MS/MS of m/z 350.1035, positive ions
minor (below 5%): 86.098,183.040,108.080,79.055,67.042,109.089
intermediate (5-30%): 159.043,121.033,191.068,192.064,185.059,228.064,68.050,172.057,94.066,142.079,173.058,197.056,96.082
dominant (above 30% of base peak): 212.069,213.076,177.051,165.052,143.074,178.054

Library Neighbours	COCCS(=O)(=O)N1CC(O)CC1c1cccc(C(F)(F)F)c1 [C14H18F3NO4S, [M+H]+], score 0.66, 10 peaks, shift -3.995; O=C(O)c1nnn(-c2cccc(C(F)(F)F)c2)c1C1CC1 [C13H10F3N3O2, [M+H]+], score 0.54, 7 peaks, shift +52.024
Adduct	[M+H]+
Formula	C15H18F3NO3S
Fragments	197.056 C11H8F3+, 183.040 C10H6F3+, 178.054 C6H12NO3S+, 177.051 C11H7F2+, 68.050 C4H6N+, 67.042 C4H5N+
Smiles	C1(c2ccc(C(F)(F)F)cc2)CC(O)CN1S(=O)(=O)C1(C)CC1
Instrument	Bruker timsTOF Pro 2
Collision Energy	40 eV
Ccs	171.1
